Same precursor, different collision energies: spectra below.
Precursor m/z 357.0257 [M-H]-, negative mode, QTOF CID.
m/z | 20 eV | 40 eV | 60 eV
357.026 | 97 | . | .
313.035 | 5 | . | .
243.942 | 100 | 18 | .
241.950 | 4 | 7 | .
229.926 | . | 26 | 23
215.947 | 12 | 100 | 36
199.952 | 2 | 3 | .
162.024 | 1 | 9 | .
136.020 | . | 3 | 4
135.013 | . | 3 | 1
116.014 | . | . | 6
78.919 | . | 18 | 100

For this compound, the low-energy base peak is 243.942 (C8H4BrFNO2-) and the high-energy base peak is 78.919 (Br-).
{"fragments": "243.942 C8H4BrFNO2-, 229.926 C7H2BrFNO2-, 215.947 C7H4BrFNO-, 78.919 Br-", "formula": "C14H16BrFN2O3", "smiles": "CC(C)C(C)NC(=O)Cn1c(=O)oc2cc(Br)c(F)cc21", "name": "2-(6-bromo-5-fluoro-2-oxo-2,3-dihydro-1,3-benzoxazol-3-yl)-N-(3-methylbutan-2-yl)acetamide"}
